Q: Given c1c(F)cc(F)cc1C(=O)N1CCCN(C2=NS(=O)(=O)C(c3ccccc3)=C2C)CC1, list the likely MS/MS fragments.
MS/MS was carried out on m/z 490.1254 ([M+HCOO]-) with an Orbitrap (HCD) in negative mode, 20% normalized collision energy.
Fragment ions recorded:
44.9980(1000)
142.0663(73)
156.0268(52)
237.0839(21)
239.1001(24)
247.0546(144)
254.0786(42)
380.1579(584)
444.1199(453)
